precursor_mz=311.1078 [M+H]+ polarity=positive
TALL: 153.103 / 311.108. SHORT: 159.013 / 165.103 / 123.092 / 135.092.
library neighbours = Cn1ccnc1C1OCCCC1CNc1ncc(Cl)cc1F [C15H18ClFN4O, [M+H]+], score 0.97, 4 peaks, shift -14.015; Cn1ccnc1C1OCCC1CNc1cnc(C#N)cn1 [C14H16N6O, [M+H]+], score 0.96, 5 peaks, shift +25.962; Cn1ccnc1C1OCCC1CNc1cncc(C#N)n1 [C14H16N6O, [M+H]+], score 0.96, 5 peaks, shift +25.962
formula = C14H16ClFN4O
fragments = 165.103 C9H13N2O+, 159.013 C6H5ClFN2+, 153.103 C8H13N2O+
groups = pyridine, imidazole, aryl fluoride, aryl chloride
smiles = Cn1ccnc1C1OCCC1CNc1ncc(Cl)cc1F
instrument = Bruker timsTOF Pro 2
collision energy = 20 eV
ccs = 166.8
